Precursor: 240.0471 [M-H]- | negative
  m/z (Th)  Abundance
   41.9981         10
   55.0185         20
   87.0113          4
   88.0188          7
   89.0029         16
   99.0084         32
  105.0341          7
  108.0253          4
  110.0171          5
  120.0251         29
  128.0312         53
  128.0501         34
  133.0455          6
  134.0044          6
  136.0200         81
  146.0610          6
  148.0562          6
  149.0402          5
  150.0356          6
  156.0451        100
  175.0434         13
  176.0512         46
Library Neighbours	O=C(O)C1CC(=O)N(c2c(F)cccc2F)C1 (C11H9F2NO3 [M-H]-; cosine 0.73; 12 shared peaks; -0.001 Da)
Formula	C11H9F2NO3
Smiles	O=C(O)C1CC(=O)N(c2ccc(F)cc2F)C1
Instrument	Orbitrap ID-X
Collision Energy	60% (normalized)
